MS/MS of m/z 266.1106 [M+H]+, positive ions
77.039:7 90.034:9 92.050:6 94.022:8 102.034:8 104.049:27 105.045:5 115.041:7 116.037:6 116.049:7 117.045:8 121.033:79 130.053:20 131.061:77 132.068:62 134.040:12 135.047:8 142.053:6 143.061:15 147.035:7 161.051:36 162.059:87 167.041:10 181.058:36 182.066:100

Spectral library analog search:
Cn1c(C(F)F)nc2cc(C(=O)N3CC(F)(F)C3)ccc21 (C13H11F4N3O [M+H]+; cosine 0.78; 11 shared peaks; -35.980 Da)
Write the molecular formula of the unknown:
C13H13F2N3O
Formula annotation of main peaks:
182.066 C9H8F2N2+; 181.058 C9H7F2N2+; 162.059 C9H7FN2+; 161.051 C9H6FN2+; 143.061 C9H7N2+; 132.068 C8H8N2+; 131.061 C8H7N2+; 130.053 C8H6N2+
Tentative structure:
Cn1c(C(F)F)nc2cc(C(=O)NC3CC3)ccc21
Compound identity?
N-cyclopropyl-2-(difluoromethyl)-1-methyl-1H-1,3-benzodiazole-5-carboxamide
Instrument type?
Bruker timsTOF Pro 2
CE:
60 eV
CCS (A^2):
161.5
